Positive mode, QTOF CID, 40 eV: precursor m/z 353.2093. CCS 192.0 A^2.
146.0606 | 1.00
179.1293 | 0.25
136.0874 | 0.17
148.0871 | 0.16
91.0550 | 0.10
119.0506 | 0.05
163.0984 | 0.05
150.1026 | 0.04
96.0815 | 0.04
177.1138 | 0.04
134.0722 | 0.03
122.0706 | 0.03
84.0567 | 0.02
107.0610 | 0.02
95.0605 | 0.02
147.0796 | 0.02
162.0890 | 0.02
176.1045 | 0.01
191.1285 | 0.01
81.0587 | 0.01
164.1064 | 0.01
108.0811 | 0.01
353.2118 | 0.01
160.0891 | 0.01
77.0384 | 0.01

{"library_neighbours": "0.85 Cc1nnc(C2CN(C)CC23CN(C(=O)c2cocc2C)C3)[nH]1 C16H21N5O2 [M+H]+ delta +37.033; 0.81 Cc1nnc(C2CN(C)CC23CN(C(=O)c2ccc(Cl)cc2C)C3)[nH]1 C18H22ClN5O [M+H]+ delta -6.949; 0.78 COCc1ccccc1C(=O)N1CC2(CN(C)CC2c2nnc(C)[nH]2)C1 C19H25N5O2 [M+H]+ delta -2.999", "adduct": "[M+H]+", "neutral_mass": "352.2012", "formula": "C19H24N6O", "fragments": "179.1293 C9H15N4+; 163.0984 C8H11N4+; 150.1026 C8H12N3+; 148.0871 C8H10N3+; 146.0606 C9H8NO+; 136.0874 C7H10N3+; 119.0506 C8H7O+; 91.0550 C7H7+", "diagnostic_ions": "91.0550 = benzyl/tropylium", "rdbe": "11", "smiles": "COc1ccc(CN2CC3(CN(C)CC3c3nnc(C)[nH]3)C2)cc1C#N"}
